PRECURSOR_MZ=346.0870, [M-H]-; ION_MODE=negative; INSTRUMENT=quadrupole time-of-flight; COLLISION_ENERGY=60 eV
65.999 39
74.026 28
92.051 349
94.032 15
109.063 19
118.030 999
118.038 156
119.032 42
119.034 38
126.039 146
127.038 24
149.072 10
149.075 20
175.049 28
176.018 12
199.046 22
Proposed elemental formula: C16H17N3O4S
Label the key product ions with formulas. 126.039 C6H8NS-, 118.030 C7H4NO-, 92.051 C6H6N-, 65.999 C3NO-
Suggested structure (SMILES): CC(C)c1ncc(C(=O)Nc2ccc(C(=O)NCC(=O)O)cc2)s1
